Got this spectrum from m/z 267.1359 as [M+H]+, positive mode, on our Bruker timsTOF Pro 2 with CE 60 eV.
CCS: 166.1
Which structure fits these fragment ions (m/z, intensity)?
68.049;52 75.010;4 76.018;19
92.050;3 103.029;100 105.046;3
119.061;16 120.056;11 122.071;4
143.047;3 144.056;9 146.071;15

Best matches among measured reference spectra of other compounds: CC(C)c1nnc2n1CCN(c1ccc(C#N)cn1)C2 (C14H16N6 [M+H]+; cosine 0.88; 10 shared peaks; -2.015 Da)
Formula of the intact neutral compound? C14H14N6
Unsaturation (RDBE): 11
functional_groups: nitrile; pyridine
Best-matching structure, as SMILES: N#Cc1ccc(N2CCn3c(nnc3C3CC3)C2)nc1
